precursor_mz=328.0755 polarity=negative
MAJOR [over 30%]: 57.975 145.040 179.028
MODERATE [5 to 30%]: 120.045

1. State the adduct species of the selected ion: [M-H]-
2. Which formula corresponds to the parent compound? C16H15N3O3S
3. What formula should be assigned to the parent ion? C16H14N3O3S-
4. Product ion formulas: 179.028 C8H7N2OS-, 145.040 C8H5N2O-, 120.045 C7H6NO-, 57.975 CNS-
5. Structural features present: amide, methoxy, urea, benzene ring
6. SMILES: COc1cccc(NC(=O)NC(=S)NC(=O)c2ccccc2)c1
7. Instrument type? Orbitrap ID-X
8. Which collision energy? NCE 20
